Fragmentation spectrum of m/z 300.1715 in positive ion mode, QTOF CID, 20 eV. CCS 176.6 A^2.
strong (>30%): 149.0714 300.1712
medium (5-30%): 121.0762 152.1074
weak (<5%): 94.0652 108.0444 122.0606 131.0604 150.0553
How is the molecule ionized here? [M+H]+. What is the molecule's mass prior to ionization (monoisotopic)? 299.1634. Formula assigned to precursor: C17H22N3O2+. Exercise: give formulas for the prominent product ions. 152.1074 C9H14NO+, 149.0714 C8H9N2O+, 121.0762 C7H9N2+. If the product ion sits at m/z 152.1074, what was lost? C8H8N2O. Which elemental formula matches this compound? C17H21N3O2. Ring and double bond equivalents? 9. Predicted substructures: amide, benzene ring, pyrazole. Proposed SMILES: CCOc1ccccc1N(C)C(=O)C1CC1c1cnn(C)c1.
